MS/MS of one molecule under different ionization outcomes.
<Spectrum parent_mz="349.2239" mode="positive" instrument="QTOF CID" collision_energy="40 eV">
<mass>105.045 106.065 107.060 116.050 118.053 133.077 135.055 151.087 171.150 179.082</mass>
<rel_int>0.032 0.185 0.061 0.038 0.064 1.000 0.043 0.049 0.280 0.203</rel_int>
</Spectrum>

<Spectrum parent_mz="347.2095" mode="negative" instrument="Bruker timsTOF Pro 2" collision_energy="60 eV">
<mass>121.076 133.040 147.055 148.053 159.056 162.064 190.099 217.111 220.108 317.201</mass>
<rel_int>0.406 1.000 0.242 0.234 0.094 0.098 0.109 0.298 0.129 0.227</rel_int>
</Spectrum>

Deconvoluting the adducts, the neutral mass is 348.2166 from 349.2239 as [M+H]+; 348.2168 from 347.2095 as [M-H]-.
FORMULA	C18H28N4O3
FRAGMENTS	from the [M+H]+ precursor, 179.082 C9H11N2O2+, 171.150 C9H19N2O+, 133.077 C8H9N2+, 118.053 C7H6N2+, 106.065 C7H8N+
SMILES	O=C(c1c[nH]nc1C1CCOCC1)N1CCN(CC2CCOC2)CC1
